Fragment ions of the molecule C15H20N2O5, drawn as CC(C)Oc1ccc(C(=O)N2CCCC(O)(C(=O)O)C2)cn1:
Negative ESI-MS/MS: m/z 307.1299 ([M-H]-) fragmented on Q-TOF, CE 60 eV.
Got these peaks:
strong (> 30 %) | 93.0223 [C5H3NO-]	94.0302 [C5H4NO-]
medium (5–30 %) | 76.0199 [C5H2N-]	149.0351	136.0751
weak (≤ 5 %) | 134.0258 [C7H4NO2-]	90.0341 [C6H4N-]	121.0160	134.0223	107.0389 [C6H5NO-]	148.0067	172.0395	96.0464 [C5H6NO-]
